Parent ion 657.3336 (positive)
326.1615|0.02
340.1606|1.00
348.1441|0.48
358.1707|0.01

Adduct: [2M+Na]+
Formula: C15H22F3N3O
Precursor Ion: C30H44F6N6NaO2+
Fragments: 340.1606 C15H22F3N3NaO+
Rdbe: 5
Instrument: Bruker timsTOF Pro 2
Collision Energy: stepped 20/40/60 eV
Ccs: 264.1
